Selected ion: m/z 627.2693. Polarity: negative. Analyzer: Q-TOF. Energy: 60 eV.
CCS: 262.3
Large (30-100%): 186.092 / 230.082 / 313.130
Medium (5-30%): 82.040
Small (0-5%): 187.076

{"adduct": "[2M-H]-", "formula": "C16H18N4O3", "smiles": "Cn1nncc1C(=O)NCC1CCCc2ccc(C(=O)O)cc21", "name": "8-{[(1-methyl-1H-1,2,3-triazol-5-yl)formamido]methyl}-5,6,7,8-tetrahydronaphthalene-2-carboxylic acid"}
